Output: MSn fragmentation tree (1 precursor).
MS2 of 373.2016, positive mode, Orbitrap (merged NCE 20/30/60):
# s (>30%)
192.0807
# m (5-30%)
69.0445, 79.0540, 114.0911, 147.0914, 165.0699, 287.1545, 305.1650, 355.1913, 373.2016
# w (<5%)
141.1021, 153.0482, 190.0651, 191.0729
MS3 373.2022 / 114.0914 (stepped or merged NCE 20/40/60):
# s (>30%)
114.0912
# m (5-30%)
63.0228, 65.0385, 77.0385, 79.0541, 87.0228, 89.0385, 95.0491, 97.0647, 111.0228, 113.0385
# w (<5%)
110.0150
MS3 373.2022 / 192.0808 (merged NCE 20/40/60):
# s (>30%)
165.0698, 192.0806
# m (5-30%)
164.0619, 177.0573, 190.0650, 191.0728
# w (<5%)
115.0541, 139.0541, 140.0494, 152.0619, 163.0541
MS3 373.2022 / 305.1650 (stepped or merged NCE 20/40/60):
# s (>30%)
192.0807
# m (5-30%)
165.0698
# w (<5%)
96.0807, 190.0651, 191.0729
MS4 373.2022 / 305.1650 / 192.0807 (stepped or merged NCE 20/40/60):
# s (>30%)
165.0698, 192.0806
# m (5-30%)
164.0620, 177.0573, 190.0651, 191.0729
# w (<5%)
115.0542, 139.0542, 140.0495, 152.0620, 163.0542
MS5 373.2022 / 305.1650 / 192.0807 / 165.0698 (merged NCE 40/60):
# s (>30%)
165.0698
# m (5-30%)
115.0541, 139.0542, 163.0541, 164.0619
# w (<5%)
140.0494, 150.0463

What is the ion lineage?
C23H25N4O+, minus C17H13N3 gives C6H12NO+
C23H25N4O+, minus C9H15N3O gives C14H10N+
C23H25N4O+, minus C3H4N2 gives C20H21N2O+, minus C6H11NO gives C14H10N+, minus CHN gives C13H9+
Note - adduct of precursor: [M+H]+
Based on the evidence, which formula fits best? C23H24N4O
Enter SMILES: N#Cc1ccccc1-c1ccc(CNC2CC(Cn3cccn3)CC2O)cc1
